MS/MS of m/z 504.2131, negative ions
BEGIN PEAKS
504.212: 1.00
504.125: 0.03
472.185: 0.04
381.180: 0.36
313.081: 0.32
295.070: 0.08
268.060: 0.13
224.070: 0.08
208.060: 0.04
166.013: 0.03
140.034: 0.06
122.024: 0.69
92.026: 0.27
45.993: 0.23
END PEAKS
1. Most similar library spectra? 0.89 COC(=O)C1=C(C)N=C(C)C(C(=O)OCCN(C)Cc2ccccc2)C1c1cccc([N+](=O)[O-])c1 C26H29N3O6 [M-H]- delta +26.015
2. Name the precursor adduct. [M-H]-
3. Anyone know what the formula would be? C28H31N3O6
4. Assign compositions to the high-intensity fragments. 381.180 C22H25N2O4-, 313.081 C16H13N2O5-, 268.060 C15H10NO4-, 122.024 C6H4NO2-, 45.993 NO2-
5. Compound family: Benzylpiperidines
6. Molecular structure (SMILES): C(c1ccccc1)N1CCCC(OC(=O)C2=C(C)NC(C)=C(C(=O)OC)C2c2cccc([N+](=O)[O-])c2)C1
7. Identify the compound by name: Benidipine
8. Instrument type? Orbitrap ID-X
9. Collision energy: NCE 20
